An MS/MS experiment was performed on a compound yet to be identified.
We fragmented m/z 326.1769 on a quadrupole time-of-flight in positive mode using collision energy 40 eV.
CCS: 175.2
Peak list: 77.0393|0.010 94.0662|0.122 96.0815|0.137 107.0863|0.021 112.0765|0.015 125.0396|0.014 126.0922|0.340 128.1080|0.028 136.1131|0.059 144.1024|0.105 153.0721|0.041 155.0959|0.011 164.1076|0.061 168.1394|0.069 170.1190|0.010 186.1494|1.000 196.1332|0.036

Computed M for [M+H]+: 326.1769 - 1.0073 = 325.1696
Formula: C17H24FNO4, +2.1 ppm, RDBE 6 (one of 28 candidates at 10 ppm).
Major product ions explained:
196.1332 C11H18NO2+, loss of C6H7FO2
186.1494 C10H20NO2+, loss of C7H5FO2
168.1394 C10H18NO+, loss of C7H7FO3
153.0721 C9H10FO+, loss of C8H15NO3
144.1024 C7H14NO2+, loss of C10H11FO2
126.0922 C7H12NO+, loss of C10H13FO3
96.0815 C6H10N+, loss of C11H15FO4
Cleaved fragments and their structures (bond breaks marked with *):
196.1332 *C1(COC)CCN(C(=O)C(*)(C)C)CC1
186.1494 *CC1(O)CCN(C(=O)C(*)(C)C)CC1
153.0721 *C(C)(C)Oc1ccc(F)cc1
144.1024 *N1CCC(O)(COC)CC1
We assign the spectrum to 2-(4-fluorophenoxy)-1-[4-hydroxy-4-(methoxymethyl)piperidin-1-yl]-2-methylpropan-1-one, formula C17H24FNO4, SMILES O=C(N1CCC(O)(COC)CC1)C(C)(C)Oc1ccc(F)cc1.
